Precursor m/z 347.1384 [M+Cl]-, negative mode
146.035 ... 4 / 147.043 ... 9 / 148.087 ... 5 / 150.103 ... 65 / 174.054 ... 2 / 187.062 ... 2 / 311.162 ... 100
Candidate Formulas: C16H20N6O (-2.8 ppm), C8H22ClFN10 (-3.7 ppm), C9H25N6O4P (+4.8 ppm); 17 CHNOPSFCl formulas within 5 ppm
Formula: C16H20N6O
Fragments: 311.162 C16H19N6O-, 150.103 C8H12N3-, 148.087 C8H10N3-, 146.035 C7H4N3O-
Smiles: COc1ccc2[nH]c(CN3CCC(c4ncc[nH]4)CC3)nc2n1
Instrument: Orbitrap ID-X
Collision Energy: merged NCE 15/20/60
